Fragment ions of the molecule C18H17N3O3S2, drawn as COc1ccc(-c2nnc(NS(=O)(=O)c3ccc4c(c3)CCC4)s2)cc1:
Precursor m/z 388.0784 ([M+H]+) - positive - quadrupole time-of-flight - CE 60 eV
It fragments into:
91.055 -> 23 (C7H7+)
105.045 -> 9
115.055 -> 50 (C9H7+)
117.070 -> 28 (C9H9+)
133.040 -> 32
134.060 -> 17
148.064 -> 12
151.022 -> 100 (C8H7OS+)
Collision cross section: 195.6
